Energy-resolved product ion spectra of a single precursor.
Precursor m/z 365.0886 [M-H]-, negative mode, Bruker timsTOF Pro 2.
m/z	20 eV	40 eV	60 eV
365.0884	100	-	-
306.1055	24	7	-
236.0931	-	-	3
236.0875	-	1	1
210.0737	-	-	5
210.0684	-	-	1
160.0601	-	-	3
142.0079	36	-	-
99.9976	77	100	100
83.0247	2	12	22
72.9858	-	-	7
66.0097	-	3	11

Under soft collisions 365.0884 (C19H14FN4OS-) leads; under hard collisions 99.9976 (C2H2N3S-) leads.
Formula: C19H15FN4OS
Smiles: O=C(CCc1c(-c2ccccc2)[nH]c2ccc(F)cc12)Nc1nncs1
Name: 3-(5-fluoro-2-phenyl-1H-indol-3-yl)-N-(1,3,4-thiadiazol-2-yl)propanamide
